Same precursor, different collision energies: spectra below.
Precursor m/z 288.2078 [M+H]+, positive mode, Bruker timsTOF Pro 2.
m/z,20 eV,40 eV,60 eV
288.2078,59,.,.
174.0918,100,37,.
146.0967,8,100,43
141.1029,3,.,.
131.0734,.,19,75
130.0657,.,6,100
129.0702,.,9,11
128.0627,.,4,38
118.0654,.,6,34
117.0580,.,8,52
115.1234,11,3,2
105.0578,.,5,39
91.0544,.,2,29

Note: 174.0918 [C11H12NO+] is the top peak at low CE, replaced by 130.0657 [C9H8N+] once the energy is high.
Formula	C17H25N3O
Smiles	C(=O)(NCC1CCN(C)C1)c1cc(C2CC2)[nH]c1C1CC1
